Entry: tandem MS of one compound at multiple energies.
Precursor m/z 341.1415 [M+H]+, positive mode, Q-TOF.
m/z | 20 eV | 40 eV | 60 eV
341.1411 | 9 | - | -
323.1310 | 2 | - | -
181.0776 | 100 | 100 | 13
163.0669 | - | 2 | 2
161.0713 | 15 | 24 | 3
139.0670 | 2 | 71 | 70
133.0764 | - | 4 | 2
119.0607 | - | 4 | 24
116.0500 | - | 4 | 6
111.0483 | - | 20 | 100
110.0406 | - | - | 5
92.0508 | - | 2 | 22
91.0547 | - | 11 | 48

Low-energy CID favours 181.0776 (C9H10FN2O+), whereas high-energy CID favours 111.0483 (C6H6FN+).
fragments: 181.0776 C9H10FN2O+, 161.0713 C9H9N2O+, 139.0670 C7H8FN2+, 119.0607 C7H7N2+, 111.0483 C6H6FN+, 91.0547 C7H7+
formula: C18H17FN4O2
smiles: CC(=O)Nc1ccc(F)c(NCc2nnc(Cc3ccccc3)o2)c1
name: N-(3-{[(5-benzyl-1,3,4-oxadiazol-2-yl)methyl]amino}-4-fluorophenyl)acetamide
